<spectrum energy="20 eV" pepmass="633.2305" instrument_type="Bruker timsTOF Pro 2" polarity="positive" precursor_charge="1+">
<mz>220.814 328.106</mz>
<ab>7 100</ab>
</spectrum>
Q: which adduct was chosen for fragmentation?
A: [2M+Na]+
Q: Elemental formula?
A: C15H19N3O2S
